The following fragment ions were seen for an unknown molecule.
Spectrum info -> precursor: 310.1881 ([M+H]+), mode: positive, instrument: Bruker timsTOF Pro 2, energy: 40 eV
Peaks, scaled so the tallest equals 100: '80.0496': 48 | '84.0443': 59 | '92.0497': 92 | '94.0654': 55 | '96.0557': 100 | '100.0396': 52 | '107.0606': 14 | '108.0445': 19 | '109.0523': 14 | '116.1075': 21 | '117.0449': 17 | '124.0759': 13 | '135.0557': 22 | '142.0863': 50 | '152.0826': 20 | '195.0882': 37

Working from [M+H]+: M = 310.1881 - 1.0073 = 309.1808 Da.
Considering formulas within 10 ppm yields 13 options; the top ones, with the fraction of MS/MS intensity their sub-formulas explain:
C14H23N5O3 +2.4 ppm, 100%
C12H25F2N5S +3.1 ppm, 56%
C12H20FN9 -5.6 ppm, 75%
C9H21F2N9O -9.3 ppm, 65%
m/z 100.0396 unexplained by C12H20FN9; explained by C14H23N5O3 as C4H6NO2+.
C14H23N5O3 accounts for the largest share of fragment intensity and is selected (+2.4 ppm, RDBE 6).
Product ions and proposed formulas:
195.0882 C8H11N4O2+, loss of C6H13NO
142.0863 C7H12NO2+, loss of C7H12N4O
100.0396 C4H6NO2+, loss of C10H18N4O
96.0557 C4H6N3+, loss of C10H18N2O3
94.0654 C6H8N+, loss of C8H16N4O3
84.0443 C4H6NO+, loss of C10H18N4O2
80.0496 C5H6N+, loss of C9H18N4O3
Proposed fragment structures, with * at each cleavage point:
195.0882 *C(=O)N1CC(OC)C(c2c[nH]nn2)C1
142.0863 *C(=O)N1CC(C)OC(C)C1
96.0557 *CC(*)c1c[nH]nn1
What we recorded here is (2R,6S)-4-[(3RS,4RS)-3-methoxy-4-(1H-1,2,3-triazol-4-yl)pyrrolidine-1-carbonyl]-2,6-dimethylmorpholine, with formula C14H23N5O3 and SMILES COC1CN(C(=O)N2CC(C)OC(C)C2)CC1c1c[nH]nn1.
